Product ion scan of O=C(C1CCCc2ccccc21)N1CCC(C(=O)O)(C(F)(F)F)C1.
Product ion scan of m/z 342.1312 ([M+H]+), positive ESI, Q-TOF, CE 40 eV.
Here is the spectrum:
m/z        rel. int.
=====================
91.0554    0.059
131.0858   1.000
146.0412   0.043
166.0472   0.041
184.0584   0.058
342.1334   0.025
CCS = 171.7
